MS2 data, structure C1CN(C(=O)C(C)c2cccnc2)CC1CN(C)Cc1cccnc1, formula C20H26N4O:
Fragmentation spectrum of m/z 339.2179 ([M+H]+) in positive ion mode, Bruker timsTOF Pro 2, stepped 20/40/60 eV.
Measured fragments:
92.050 296
94.065 280
106.066 241
134.061 83
203.119 66
246.161 189
339.219 999
Ion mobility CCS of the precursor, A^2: 256.8
